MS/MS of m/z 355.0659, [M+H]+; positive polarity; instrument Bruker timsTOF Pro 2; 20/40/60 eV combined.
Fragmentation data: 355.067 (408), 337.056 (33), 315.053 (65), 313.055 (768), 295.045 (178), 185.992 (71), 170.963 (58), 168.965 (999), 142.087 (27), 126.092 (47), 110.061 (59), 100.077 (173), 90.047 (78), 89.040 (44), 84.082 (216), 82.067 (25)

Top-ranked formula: C15H19BrN2O3
SMILES: CC(=O)N1CCCC(O)(C(=O)NCc2ccccc2Br)C1
Proper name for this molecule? 1-acetyl-N-[(2-bromophenyl)methyl]-3-hydroxypiperidine-3-carboxamide
